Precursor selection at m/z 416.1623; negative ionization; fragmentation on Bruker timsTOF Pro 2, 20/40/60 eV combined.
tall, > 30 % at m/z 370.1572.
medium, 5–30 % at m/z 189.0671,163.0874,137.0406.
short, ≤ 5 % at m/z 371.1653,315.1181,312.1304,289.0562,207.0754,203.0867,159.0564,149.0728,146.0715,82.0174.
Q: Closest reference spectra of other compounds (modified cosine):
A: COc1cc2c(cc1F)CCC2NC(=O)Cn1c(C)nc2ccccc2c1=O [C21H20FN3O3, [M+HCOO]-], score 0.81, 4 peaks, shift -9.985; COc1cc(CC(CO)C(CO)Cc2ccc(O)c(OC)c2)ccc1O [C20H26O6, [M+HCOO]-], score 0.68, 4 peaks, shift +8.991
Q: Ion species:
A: [M+HCOO]-
Q: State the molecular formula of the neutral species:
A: C20H22FN3O3
Q: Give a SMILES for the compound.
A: O=C(Cn1cnc(C2CCC2)cc1=O)N1CCOC(c2ccc(F)cc2)C1
Q: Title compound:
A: 6-cyclobutyl-3-{2-[2-(4-fluorophenyl)morpholin-4-yl]-2-oxoethyl}-3,4-dihydropyrimidin-4-one
